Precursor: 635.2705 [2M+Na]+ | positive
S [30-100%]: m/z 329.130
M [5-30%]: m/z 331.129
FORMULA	C16H22N2O2S
INSTRUMENT	Bruker timsTOF Pro 2
COLLISION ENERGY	20 eV
CCS	250.8
